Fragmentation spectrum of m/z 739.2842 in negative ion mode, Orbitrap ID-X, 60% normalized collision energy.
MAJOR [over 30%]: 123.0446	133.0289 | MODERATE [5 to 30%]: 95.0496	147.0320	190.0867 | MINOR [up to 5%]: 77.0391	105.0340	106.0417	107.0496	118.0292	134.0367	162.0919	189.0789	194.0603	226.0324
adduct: [M-H]-
neutral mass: 740.2914
formula: C37H48N4O8S2
fragments: 190.0867 C11H12NO2-, 162.0919 C10H12NO-, 133.0289 C8H5O2-, 105.0340 C7H5O-, 95.0496 C6H7O-
groups: carboxylic acid, amide, phenol, aniline nitrogen, sulfonamide, thioether, benzene ring
name: Odevixibat
smiles: CCCCC1(CCCC)CN(c2ccccc2)c2cc(SC)c(OCC(=O)NC(C(=O)NC(CC)C(=O)O)c3ccc(O)cc3)cc2S(=O)(=O)N1
